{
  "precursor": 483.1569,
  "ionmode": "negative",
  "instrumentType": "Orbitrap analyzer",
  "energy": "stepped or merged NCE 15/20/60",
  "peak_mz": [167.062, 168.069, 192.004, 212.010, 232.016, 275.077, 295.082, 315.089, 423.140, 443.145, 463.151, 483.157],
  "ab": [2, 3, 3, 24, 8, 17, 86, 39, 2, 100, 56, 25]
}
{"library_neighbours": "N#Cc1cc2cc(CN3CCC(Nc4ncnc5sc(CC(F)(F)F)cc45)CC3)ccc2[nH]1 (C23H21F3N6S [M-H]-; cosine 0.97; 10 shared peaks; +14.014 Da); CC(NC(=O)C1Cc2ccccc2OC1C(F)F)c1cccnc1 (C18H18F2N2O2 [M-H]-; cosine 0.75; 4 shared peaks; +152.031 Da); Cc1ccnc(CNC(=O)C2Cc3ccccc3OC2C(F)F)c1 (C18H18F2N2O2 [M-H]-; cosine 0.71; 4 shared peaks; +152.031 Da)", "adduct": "[M-H]-", "formula": "C24H23F3N6S", "neutral_losses": "FH (hydrogen fluoride) to 463.151", "smiles": "Cc1c(CN2CCC(Nc3ncnc4sc(CC(F)(F)F)cc34)CC2)ccc2[nH]c(C#N)cc12"}
